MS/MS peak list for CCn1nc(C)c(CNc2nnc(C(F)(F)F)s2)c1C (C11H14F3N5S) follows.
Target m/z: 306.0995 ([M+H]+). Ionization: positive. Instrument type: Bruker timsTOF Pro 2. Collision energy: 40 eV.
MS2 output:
68.050;4 / 82.065;5 / 96.081;3 / 109.076;100 / 123.092;4 / 125.107;3 / 137.108;98 / 182.000;7
CCS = 166.1
